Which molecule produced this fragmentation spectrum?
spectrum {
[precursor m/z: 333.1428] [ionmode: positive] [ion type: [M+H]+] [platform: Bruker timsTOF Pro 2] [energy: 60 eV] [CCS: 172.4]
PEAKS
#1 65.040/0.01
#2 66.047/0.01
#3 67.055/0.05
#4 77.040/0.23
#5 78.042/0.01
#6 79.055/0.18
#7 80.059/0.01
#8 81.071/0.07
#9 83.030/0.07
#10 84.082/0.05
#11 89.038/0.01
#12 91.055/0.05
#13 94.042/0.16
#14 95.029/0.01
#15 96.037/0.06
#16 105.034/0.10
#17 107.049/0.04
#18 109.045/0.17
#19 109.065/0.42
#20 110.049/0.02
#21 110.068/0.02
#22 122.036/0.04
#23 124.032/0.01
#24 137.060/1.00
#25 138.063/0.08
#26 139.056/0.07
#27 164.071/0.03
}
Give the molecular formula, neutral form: C15H19F3N2O3. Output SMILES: COc1ccc(OC(F)F)c(CNC(=O)NC2CCCC2F)c1. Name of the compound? 1-{[2-(difluoromethoxy)-5-methoxyphenyl]methyl}-3-[(1S,2R)-2-fluorocyclopentyl]urea.
